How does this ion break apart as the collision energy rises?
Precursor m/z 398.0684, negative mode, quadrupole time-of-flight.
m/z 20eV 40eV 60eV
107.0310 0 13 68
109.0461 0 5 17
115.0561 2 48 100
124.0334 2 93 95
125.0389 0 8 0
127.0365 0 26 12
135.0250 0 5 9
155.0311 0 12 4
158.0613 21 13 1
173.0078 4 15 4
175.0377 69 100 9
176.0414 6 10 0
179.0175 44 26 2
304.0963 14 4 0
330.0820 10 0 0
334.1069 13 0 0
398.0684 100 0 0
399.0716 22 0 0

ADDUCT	[M-H]-
FRAGMENTS	334.1069 C18H15F3NO2-; 304.0963 C17H13F3NO-; 179.0175 C9H7O2S-; 175.0377 C8H6F3O-; 158.0613 C10H8NO-; 155.0311 C8H5F2O-; 127.0365 C7H5F2-; 124.0334 C7H5FO-
FORMULA	C18H16F3NO4S
SMILES	C(F)(F)Oc1ccc(CC(=O)NC2CS(=O)(=O)Cc3ccccc32)cc1F
